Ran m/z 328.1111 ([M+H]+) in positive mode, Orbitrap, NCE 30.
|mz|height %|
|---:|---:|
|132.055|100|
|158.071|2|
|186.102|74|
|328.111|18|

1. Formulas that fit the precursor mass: C17H17N3O2S (-1.0 ppm), C8H19FN7O2PS (-1.3 ppm), C10H20ClFN5O2P (+3.4 ppm); 30 CHNOPSFCl formulas within 5 ppm
2. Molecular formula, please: C17H17N3O2S
3. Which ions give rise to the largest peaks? 186.102 C11H12N3+; 132.055 C7H6N3+
4. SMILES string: N#Cc1cccc(N2CCC(S(=O)(=O)c3ccccc3)CC2)n1
